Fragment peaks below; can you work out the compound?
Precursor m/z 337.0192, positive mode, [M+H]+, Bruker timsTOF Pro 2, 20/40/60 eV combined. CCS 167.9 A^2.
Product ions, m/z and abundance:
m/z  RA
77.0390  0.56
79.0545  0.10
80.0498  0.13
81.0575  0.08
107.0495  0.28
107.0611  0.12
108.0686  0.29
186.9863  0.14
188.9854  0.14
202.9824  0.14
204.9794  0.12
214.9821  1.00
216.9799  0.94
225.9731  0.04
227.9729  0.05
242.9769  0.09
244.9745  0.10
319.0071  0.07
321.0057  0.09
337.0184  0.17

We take [M+H]+, so the intact neutral weighs 337.0192 - 1.0073 = 336.0119 Da.
The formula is C14H13BrN2O3 (+2.9 ppm, RDBE 9).
Fragment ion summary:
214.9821 C7H8BrN2O+, loss of C7H6O2
202.9824 C6H8BrN2O+, loss of C8H6O2
186.9863 C6H8BrN2+, loss of C8H6O3
108.0686 C6H8N2+, loss of C8H6BrO3
107.0495 C7H7O+, loss of C7H7BrN2O2
80.0498 C5H6N+, loss of C9H8BrNO3
77.0390 C6H5+, loss of C8H9BrN2O3; phenyl
This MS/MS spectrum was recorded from Cn1cc(Br)cc(NC(=O)COc2ccccc2)c1=O, which has the formula C14H13BrN2O3.
